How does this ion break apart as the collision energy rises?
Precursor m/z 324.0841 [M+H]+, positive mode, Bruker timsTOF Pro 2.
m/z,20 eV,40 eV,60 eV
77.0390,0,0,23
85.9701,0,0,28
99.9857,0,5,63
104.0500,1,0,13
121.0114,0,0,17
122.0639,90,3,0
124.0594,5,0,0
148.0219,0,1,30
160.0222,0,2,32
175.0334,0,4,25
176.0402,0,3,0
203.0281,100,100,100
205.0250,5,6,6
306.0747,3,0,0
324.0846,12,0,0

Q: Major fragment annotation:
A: 203.0281 C10H7N2OS+; 175.0334 C9H7N2S+; 160.0222 C9H6NS+; 122.0639 C4H12NOS+; 77.0390 C6H5+
Q: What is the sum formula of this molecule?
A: C14H17N3O2S2
Q: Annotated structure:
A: CC(CS(C)=O)NC(=O)Nc1cc(-c2ccccc2)ns1
